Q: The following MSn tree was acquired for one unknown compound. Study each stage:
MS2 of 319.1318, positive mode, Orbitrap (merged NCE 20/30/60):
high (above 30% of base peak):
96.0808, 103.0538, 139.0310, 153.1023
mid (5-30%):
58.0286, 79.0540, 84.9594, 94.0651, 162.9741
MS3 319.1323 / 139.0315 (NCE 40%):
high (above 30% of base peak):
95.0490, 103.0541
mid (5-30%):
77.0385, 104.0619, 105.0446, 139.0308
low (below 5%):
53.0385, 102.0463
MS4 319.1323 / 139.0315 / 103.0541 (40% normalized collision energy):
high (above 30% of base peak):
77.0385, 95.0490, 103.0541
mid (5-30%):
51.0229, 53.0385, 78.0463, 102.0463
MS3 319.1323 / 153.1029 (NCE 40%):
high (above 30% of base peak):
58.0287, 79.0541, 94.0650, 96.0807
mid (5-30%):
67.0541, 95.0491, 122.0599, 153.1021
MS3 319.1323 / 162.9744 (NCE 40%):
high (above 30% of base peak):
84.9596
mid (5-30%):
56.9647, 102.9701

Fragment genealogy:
C16H20ClN4O+, minus C8H12N4O gives C8H8Cl+, minus ClH gives C8H7+
adduct: [M+H]+
formula: C16H19ClN4O
smiles: CC(c1ccc(Cl)cc1)N(C)C(=O)C1CCc2n[nH]nc2C1
